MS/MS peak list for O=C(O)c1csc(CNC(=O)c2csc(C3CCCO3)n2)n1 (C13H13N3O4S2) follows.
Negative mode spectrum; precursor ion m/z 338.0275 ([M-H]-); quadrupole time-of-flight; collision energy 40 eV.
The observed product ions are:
[112.0093, 24]
[134.0346, 20]
[157.0275, 24]
[158.0348, 22]
[180.0234, 48]
[188.9996, 48]
[190.0089, 100]
[221.0398, 74]
Ion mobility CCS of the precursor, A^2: 249.2
